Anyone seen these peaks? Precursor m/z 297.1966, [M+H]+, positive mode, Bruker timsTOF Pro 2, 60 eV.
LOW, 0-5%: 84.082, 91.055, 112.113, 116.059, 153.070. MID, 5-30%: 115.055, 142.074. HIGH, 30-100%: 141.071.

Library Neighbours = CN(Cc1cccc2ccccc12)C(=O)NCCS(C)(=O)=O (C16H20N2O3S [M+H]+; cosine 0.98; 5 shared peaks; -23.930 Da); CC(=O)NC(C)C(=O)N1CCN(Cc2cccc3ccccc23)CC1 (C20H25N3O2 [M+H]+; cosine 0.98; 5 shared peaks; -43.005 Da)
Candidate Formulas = C19H24N2O (+1.6 ppm), C9H22F2N8O (+2.9 ppm), C11H28N4O3S (+3.8 ppm), C18H29ClO (-4.6 ppm), C15H30ClFO2 (-8.5 ppm); 16 CHNOPSFCl formulas within 10 ppm
Formula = C19H24N2O
Precursor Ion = C19H25N2O+
Fragments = 141.071 C11H9+
Smiles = CC(N)C1CCCN(C(=O)Cc2cccc3ccccc23)C1
